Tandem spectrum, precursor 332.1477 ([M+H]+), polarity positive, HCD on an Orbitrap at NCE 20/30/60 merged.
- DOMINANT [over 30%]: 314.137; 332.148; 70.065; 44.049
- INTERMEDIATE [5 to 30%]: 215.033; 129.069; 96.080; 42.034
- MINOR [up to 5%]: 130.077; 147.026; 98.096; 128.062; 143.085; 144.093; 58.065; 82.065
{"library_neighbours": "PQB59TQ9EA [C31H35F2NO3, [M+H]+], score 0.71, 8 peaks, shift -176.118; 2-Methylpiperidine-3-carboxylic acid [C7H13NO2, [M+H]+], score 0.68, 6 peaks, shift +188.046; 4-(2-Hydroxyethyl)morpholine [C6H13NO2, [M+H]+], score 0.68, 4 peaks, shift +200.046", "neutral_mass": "331.1406", "candidate_formulas": "C11H18FN7O4 (0.0 ppm), C8H23Cl2N9O (+0.5 ppm), C19H22FNOS (-0.6 ppm); 23 CHNOPSFCl formulas within 5 ppm", "formula": "C19H22FNOS", "smiles": "CN1CCC(C(O)c2ccccc2Sc2ccccc2F)CC1"}
